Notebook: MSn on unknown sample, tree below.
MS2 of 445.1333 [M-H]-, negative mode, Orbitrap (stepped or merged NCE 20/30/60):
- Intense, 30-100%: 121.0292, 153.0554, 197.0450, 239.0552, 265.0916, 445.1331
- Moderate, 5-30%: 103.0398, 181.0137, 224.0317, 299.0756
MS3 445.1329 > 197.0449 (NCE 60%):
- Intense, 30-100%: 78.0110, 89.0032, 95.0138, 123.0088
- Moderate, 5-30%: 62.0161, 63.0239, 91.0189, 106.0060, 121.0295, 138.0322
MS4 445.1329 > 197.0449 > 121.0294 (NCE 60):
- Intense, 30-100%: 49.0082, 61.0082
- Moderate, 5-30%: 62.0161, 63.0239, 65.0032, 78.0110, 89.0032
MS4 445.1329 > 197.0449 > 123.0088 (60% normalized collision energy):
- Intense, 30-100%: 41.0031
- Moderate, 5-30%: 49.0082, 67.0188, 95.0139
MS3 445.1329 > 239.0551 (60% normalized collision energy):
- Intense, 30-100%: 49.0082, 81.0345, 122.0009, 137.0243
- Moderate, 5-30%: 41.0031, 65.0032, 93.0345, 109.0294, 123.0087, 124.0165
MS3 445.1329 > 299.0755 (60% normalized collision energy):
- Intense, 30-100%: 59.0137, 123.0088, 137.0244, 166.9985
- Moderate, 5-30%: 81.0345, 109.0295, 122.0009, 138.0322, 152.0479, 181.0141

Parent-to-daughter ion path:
C19H25O12- -(C10H16O7)-> C9H9O5- -(C2H4O3)-> C7H5O2-
C19H25O12- -(C10H16O7)-> C9H9O5- -(C3H6O2)-> C6H3O3-
C19H25O12- -(C8H14O6)-> C11H11O6-
C19H25O12- -(C6H10O4)-> C13H15O8-
Q: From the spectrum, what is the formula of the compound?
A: C19H26O12
Q: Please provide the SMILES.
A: c1(OC)cc(C(=O)OCC2OC(OC(C)(C)C(=O)O)C(O)C(O)C2O)cc(OC)c1O
